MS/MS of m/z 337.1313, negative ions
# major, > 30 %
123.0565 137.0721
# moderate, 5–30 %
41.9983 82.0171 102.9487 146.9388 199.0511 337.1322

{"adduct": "[M-H]-", "neutral_mass": "338.1379", "candidate_formulas": "C18H18N4O3 (+2.0 ppm), C15H25ClF2N2S (-2.7 ppm), C18H26O2S2 (+3.4 ppm), C10H22F4N4O2S (-4.1 ppm), C12H20F2N4O5 (-4.7 ppm); 27 CHNOPSFCl formulas within 5 ppm", "formula": "C18H18N4O3", "diagnostic_ions": "41.9983 = cyanate", "smiles": "Cc1ncn(CC(=O)NCc2cncc(-c3ccco3)c2)c(=O)c1C", "instrument": "Orbitrap ID-X", "collision_energy": "NCE 30"}
